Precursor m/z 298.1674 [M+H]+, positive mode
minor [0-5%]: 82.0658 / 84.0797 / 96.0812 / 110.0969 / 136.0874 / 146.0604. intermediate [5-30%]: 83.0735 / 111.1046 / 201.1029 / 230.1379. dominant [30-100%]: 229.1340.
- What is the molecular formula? C16H19N5O
- Write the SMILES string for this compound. N#Cc1ccccc1OCCN1CCCCC1c1nc[nH]n1
- Instrument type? Bruker timsTOF Pro 2
- Which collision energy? 40 eV
